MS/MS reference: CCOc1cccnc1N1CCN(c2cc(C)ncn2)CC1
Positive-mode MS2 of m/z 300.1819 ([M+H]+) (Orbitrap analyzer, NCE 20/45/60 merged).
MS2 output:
300.1821:999, 136.0869:346, 163.0866:322, 191.1179:193, 110.0711:183
137.0709:164, 91.0540:153, 119.0490:133, 109.0759:107, 165.1023:99
